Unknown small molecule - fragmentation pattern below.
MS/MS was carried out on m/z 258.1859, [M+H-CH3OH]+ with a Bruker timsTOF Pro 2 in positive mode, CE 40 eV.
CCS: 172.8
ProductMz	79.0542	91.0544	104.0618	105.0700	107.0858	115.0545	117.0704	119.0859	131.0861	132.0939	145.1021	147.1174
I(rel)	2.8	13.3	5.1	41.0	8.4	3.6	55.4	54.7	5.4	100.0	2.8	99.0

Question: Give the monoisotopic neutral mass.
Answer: 289.2042
Question: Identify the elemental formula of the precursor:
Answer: C17H24NO+
Question: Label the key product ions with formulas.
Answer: 147.1174 C11H15+, 132.0939 C10H12+, 119.0859 C9H11+, 117.0704 C9H9+, 91.0544 C7H7+
Question: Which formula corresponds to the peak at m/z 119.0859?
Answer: C9H11+
Question: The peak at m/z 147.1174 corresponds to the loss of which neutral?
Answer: C6H9NO
Question: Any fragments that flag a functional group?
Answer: 91.0544 = benzyl/tropylium
Question: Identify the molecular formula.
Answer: C18H27NO2
Question: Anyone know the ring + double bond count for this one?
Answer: 6
Question: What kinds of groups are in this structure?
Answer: amide, methoxy, benzene ring
Question: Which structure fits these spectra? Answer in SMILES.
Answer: COC1(CC(=O)NCc2ccc(C(C)(C)C)cc2)CCC1
